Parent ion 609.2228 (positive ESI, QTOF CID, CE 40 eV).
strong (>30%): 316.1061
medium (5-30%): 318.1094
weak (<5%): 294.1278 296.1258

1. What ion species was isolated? [2M+Na]+
2. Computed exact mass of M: 293.1164
3. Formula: C17H15N3O2
4. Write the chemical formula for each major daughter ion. 316.1061 C17H15N3NaO2+
